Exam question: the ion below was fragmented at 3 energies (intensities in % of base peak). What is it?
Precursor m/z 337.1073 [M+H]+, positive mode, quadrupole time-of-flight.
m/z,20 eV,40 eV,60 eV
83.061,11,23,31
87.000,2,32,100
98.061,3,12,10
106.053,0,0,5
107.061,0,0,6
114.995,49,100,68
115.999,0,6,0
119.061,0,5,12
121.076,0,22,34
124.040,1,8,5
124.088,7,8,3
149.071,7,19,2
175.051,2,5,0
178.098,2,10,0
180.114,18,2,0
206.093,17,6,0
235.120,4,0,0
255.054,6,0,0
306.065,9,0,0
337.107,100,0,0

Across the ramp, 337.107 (C15H18ClN4O3+) is the base peak at the low end and 87.000 (C4H4Cl+) at the high end.
{"formula": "C15H17ClN4O3", "name": "(2S,3S)-N-[(5-chlorofuran-2-yl)methyl]-1-methyl-2-(1-methyl-1H-imidazol-2-yl)-5-oxopyrrolidine-3-carboxamide", "smiles": "CN1C(=O)CC(C(=O)NCc2ccc(Cl)o2)C1c1nccn1C"}
